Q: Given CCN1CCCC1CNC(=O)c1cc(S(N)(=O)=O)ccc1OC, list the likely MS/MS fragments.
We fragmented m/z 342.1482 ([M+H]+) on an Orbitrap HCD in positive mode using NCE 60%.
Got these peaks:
0-5% at m/z 55.0539 [C4H7+] 67.0539 [C5H7+] 70.0647 [C4H8N+] 108.0441 [C6H6NO+] 110.0961 [C7H12N+] 134.0361 [C8H6O2+] 184.0176.
5-30% at m/z 56.0492 [C3H6N+] 98.0960 [C6H12N+].
30-100% at m/z 58.0648 [C3H8N+] 84.0804 [C5H10N+] 112.1117 [C7H14N+] 214.0168 [C8H8NO4S+].
